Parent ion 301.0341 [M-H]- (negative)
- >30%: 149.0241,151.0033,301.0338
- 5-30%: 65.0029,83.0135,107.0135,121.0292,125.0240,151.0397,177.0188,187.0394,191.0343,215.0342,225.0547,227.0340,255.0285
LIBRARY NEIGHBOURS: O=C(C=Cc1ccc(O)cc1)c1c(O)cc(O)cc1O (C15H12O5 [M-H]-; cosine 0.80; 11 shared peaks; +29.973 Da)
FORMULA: C15H10O7
FRAGMENTS: 255.0285 C14H7O5-, 151.0033 C7H3O4-, 149.0241 C8H5O3-, 125.0240 C6H5O3-, 107.0135 C6H3O2-
CLASS: Aurone flavonoids
NAME: Bracteatin
SMILES: O=C1C(=Cc2cc(O)c(O)c(O)c2)Oc2cc(O)cc(O)c21
REPORTED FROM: Ophiorrhiza bracteata, Ophiorrhiza blumeana
INSTRUMENT: Orbitrap ID-X
COLLISION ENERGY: NCE 45
